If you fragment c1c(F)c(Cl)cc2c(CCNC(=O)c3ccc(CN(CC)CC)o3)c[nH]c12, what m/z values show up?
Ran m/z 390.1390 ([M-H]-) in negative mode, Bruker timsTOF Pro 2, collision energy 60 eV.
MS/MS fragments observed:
m/z 194.018  100 C10H6ClFN- | 152.108  13 C9H14NO- | 168.002  10 C8H4ClFN- | 146.040  7 C9H5FN- | 126.035  5 C9H4N- | 182.016  5 | 181.008  4 | 195.015  2
CCS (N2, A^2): 188.3
